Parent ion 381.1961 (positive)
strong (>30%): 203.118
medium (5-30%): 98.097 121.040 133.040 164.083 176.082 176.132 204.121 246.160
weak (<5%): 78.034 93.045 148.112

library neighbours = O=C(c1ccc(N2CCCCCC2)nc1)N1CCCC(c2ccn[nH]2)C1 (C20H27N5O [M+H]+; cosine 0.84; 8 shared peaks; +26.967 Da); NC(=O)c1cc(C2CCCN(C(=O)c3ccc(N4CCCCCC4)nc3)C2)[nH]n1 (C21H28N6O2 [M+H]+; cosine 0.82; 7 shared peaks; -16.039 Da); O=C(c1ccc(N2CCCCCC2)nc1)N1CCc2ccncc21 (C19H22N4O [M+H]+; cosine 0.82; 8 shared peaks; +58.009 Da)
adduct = [M+H]+
formula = C18H28N4O3S
precursor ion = C18H29N4O3S+
smiles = O=C(NCCN1CCS(=O)(=O)CC1)c1ccc(N2CCCCCC2)nc1
instrument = Bruker timsTOF Pro 2
collision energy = 60 eV
ccs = 195.2
